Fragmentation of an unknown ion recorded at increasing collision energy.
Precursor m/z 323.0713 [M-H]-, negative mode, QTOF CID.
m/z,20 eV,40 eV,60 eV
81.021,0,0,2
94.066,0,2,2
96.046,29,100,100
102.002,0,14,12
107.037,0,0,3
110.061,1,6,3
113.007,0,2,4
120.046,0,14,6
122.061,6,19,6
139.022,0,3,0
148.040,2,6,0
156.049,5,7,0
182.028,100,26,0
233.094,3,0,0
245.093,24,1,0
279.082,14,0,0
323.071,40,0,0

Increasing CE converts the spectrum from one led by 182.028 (C8H8NO2S-) to one led by 96.046 (C5H6NO-).
What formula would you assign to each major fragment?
279.082 C13H15N2O3S-; 245.093 C13H13N2O3-; 182.028 C8H8NO2S-; 122.061 C7H8NO-; 120.046 C7H6NO-; 102.002 C3H4NOS-; 96.046 C5H6NO-
Assigned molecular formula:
C14H16N2O5S
Structure, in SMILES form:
CC12CCC(=O)N1C(C(=O)NCc1ccc(C(=O)O)o1)CS2
